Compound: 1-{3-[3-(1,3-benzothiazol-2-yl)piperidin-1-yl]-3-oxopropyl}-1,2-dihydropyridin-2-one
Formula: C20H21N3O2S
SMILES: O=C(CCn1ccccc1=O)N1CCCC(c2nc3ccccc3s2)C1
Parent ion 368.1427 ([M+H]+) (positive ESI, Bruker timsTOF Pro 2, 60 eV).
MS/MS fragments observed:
• {96.045, 714}
• {148.021, 121}
• {173.030, 146}
• {176.053, 118}
• {186.038, 388}
• {187.046, 1000}
• {190.069, 262}
• {202.069, 953}
